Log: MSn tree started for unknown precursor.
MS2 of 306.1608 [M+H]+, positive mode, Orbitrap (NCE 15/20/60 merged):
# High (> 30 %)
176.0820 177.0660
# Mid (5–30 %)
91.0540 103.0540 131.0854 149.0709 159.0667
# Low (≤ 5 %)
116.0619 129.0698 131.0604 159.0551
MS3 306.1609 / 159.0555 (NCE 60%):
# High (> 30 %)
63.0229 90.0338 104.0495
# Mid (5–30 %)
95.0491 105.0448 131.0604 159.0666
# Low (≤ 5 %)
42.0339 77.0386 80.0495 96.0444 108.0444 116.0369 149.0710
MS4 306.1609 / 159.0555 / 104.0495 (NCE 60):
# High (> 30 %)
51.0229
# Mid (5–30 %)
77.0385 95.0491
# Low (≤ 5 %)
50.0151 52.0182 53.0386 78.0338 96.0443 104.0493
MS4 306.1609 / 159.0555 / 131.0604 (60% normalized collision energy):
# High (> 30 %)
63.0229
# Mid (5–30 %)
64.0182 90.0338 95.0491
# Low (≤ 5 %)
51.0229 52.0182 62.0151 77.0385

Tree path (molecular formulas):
C19H20N3O+, minus C10H13N gives C9H7N2O+, minus C2HNO gives C7H6N+
C19H20N3O+, minus C10H13N gives C9H7N2O+, minus CO gives C8H7N2+
formula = C19H19N3O
smiles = Cc1nc2c(C(=O)NC3(c4ccccc4)CCC3)cccc2[nH]1
